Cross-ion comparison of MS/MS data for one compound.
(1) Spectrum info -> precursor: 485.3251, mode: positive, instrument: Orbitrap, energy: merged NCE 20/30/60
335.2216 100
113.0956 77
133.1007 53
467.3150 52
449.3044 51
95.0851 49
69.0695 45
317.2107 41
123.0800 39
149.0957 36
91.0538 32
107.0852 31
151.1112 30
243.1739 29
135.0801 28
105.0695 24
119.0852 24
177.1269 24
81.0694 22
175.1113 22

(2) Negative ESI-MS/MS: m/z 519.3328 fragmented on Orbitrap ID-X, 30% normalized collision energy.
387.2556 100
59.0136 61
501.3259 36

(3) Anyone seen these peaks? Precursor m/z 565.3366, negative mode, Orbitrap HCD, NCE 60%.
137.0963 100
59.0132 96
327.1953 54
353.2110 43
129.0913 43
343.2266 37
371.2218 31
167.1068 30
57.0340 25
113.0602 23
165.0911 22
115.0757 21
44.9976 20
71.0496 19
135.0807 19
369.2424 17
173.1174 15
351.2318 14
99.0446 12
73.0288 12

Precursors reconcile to 520.3390 from 485.3251 as [M+H-2H2O]+, 520.3401 from 519.3328 as [M-H]-, 520.3384 from 565.3366 as [M+HCOO]-.
FORMULA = C30H48O7
FRAGMENTS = from the [M+H-2H2O]+ precursor, 467.3150 C30H43O4+; 449.3044 C30H41O3+; 335.2216 C20H31O4+; 133.1007 C10H13+; 113.0956 C7H13O+
CLASS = Lipids and lipid-like molecules / Steroids and steroid derivatives
NAME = Cucurbitacin IIb
SMILES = CC(C)(O)CCC(=O)C(C)(O)C1C(O)CC2(C)C3CC=C4C(CC(O)C(O)C4(C)C)C3(C)C(=O)CC12C
